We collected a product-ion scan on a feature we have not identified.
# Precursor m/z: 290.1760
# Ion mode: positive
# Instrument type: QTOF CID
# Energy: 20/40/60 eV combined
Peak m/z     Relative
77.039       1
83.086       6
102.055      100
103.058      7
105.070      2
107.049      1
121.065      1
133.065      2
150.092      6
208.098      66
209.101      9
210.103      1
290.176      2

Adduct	[M+H]+
Formula	C17H23NO3
Rdbe	7
Groups	amide; benzene ring
Smiles	O=C(COC1CCCCC1)N1CCOc2ccccc2C1
